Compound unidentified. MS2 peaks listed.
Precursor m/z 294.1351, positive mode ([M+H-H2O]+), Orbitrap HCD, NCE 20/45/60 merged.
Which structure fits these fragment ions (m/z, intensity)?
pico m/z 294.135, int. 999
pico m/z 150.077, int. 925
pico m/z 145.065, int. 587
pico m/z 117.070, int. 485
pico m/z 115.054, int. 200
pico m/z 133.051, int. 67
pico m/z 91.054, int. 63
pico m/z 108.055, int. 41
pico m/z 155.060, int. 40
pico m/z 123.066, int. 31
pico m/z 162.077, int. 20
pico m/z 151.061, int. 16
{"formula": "C16H17N5O2", "smiles": "n1cnc(NCC2(O)CCOc3ccccc32)c2ncn(C)c12"}
